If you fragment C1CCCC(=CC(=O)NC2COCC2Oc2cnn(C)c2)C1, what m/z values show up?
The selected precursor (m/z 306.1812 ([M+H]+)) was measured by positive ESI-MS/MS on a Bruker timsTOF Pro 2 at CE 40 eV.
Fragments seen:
MZ <- c(67.0541, 77.0383, 79.0545, 81.0334, 81.0702, 93.0702, 95.0859, 99.0550, 105.0697, 123.0809, 192.1387)
h <- c(11, 3, 13, 10, 7, 6, 49, 4, 4, 100, 16)
